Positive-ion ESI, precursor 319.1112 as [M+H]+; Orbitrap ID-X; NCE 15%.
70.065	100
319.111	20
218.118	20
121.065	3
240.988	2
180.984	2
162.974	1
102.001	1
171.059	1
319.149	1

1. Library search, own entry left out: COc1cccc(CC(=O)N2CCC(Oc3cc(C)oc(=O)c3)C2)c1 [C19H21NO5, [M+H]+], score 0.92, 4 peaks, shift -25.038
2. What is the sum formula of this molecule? C16H18N2O3S
3. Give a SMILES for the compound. COc1ccccc1CC(=O)N1CCC(Oc2nccs2)C1
